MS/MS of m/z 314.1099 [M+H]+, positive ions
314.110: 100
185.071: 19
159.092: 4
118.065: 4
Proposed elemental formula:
C17H13F2N3O
Proposed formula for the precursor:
C17H14F2N3O+
Fragment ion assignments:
185.071 C11H9N2O+; 159.092 C10H11N2+
Q: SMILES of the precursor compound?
Cc1c(C(=O)Nc2cc(F)cc(F)c2)cnn1-c1ccccc1
Instrument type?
Orbitrap ID-X
Collision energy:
20% (normalized)
